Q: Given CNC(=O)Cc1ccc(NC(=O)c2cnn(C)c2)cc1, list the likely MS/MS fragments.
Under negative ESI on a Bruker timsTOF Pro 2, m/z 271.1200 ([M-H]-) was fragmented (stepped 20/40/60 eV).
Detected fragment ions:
81.0458 <0.51> [C4H5N2-]
104.0506 <0.04> [C7H6N-]
132.0456 <0.51> [C8H6NO-]
163.0873 <0.35> [C9H11N2O-]
189.0669 <0.06> [C10H9N2O2-]
214.0990 <0.18> [C12H12N3O-]
271.1205 <1.00> [C14H15N4O2-]
Collision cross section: 173.5
